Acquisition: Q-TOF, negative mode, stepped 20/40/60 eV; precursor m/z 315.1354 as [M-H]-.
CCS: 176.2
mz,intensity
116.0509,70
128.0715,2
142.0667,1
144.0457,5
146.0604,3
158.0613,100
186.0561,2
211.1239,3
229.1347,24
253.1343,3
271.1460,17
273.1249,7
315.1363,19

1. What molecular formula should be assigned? C17H20N2O4
2. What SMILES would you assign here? O=C(C)N1c2ccccc2CC1C(=O)N(CC(=O)O)CC1CC1
